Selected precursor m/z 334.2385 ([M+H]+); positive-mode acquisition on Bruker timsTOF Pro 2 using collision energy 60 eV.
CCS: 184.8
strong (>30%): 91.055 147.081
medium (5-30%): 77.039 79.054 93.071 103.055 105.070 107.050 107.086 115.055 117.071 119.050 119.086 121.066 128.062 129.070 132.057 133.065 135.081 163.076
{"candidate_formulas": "C20H31NO3 (+2.5 ppm), C15H29F2N5O (-8.4 ppm), C18H30F3NO (+9.8 ppm); 11 CHNOPSFCl formulas within 10 ppm", "formula": "C20H31NO3", "fragments": "163.076 C10H11O2+; 147.081 C10H11O+; 91.055 C7H7+", "smiles": "CCOc1cc2c(cc1CN1CCC(CC)(CO)CC1)OC(C)C2"}
